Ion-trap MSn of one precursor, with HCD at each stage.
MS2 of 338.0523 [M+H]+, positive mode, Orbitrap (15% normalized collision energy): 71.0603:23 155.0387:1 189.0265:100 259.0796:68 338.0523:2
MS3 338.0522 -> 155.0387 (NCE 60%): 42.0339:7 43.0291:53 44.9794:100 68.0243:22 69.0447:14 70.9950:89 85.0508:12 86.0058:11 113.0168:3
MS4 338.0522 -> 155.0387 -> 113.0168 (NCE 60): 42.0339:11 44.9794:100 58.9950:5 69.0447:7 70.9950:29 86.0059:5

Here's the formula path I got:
C8H16N7O2S3+ -(C3H9N3O2S2)-> C5H7N4S+ -(CH2N2)-> C4H5N2S+
- Top-ranked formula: C8H15N7O2S3
- Class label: Organoheterocyclic compounds > Azoles > Thiazoles
- What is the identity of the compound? famotidine
- Predicted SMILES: NC(N)=Nc1nc(CSCCC(N)=NS(N)(=O)=O)cs1
